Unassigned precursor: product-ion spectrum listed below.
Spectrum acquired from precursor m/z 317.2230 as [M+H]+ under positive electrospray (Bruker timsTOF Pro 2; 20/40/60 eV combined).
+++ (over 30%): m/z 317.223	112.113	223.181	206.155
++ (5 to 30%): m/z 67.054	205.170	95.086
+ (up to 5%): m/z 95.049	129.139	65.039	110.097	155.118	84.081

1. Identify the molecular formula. C19H28N2O2
2. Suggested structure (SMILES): O=C(NCC1CCCCN(C(=O)C2CC=CC2)C1)C1CC=CC1
